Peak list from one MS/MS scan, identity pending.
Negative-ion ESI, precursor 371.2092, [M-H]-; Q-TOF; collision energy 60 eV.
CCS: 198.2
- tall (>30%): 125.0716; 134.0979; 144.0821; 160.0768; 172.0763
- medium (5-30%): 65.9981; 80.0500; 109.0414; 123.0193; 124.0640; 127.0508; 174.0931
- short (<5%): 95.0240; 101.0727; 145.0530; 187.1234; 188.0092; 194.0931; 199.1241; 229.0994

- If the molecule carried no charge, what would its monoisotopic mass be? 372.2161
- PRECURSOR_FORMULA: C20H27N4O3-
- What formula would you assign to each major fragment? 172.0763 C11H10NO-, 160.0768 C10H10NO-, 144.0821 C10H10N-, 134.0979 C9H12N-, 125.0716 C6H9N2O-
- Which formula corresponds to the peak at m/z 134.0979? C9H12N-
- Anyone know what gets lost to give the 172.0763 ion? C9H17N3O2
- Which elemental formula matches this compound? C20H28N4O3
- RDBE: 9
- Substructure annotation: amide; tertiary amine; benzene ring
- Translate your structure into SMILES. Cc1cc(C)c(NC(=O)CN(C)CC(=O)Nc2cc(C(C)C)no2)c(C)c1
